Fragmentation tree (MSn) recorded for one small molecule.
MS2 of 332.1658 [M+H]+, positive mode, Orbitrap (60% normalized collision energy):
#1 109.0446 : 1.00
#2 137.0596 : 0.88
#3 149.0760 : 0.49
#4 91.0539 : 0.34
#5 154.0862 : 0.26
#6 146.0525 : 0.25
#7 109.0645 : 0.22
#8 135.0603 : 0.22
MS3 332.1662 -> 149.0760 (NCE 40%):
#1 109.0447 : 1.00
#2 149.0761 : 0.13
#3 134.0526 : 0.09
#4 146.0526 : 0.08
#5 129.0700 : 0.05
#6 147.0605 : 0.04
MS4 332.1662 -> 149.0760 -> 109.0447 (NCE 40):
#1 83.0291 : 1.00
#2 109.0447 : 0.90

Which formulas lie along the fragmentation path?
C19H23FNO3+ -(C9H13NO3)-> C10H10F+ -(C3H4)-> C7H6F+
Formula: C19H22FNO3. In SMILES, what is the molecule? CC(C)c1ccoc1C(=O)NC1(c2cccc(F)c2)CCOCC1.
